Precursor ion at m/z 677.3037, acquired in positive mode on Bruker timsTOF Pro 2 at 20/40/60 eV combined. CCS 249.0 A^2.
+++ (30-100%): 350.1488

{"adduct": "[2M+Na]+", "formula": "C18H21N3O3"}
